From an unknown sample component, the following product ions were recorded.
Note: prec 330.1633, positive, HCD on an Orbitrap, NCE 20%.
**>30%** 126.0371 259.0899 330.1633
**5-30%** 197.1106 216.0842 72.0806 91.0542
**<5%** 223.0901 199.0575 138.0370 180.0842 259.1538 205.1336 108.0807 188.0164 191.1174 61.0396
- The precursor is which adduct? [M+H]+
- Losses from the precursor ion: C4H9N (pyrrolidine) to 259.0899
- Elemental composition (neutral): C18H23N3OS
- SMILES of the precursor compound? c1ccccc1CNC(=O)NCC(c1ccsc1)N1CCCC1
